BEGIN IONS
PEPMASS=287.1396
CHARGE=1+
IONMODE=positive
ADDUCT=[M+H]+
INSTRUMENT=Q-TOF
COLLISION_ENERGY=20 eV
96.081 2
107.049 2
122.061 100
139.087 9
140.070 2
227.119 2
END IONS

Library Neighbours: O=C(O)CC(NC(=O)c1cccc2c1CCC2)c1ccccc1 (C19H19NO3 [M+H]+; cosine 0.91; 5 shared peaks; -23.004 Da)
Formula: C16H18N2O3
Fragments: 139.087 C7H11N2O+; 122.061 C7H8NO+
Smiles: Cc1ccc(C(=O)NC(CC(=O)O)c2ccccc2)n1C
